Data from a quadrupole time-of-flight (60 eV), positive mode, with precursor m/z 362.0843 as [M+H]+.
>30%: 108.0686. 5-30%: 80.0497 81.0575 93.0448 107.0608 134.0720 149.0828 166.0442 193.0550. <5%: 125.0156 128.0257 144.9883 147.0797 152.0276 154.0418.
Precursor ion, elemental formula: C16H17ClN5OS+
Give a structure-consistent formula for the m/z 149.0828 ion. C7H9N4+
Based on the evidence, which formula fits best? C16H16ClN5OS
How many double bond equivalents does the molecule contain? 11
Connectivity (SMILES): Cc1cc(C)n2c(SCC(=O)Nc3ccc(C)c(Cl)c3)nnc2n1
Compound: N-(3-chloro-4-methylphenyl)-2-({5,7-dimethyl-[1,2,4]triazolo[4,3-a]pyrimidin-3-yl}sulfanyl)acetamide
